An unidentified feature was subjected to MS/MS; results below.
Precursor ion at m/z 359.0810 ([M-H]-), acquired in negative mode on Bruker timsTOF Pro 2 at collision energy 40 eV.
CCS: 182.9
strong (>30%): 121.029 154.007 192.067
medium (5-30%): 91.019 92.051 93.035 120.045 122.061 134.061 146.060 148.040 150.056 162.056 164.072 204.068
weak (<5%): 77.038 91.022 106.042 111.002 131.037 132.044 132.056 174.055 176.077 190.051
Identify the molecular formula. C18H17ClN2O4
Structure, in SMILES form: O=C(CCNC(=O)c1ccc(Cl)cc1)NCc1ccc2c(c1)OCO2
What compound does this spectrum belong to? N-[(1,3-dioxaindan-5-yl)methyl]-3-[(4-chlorophenyl)formamido]propanamide
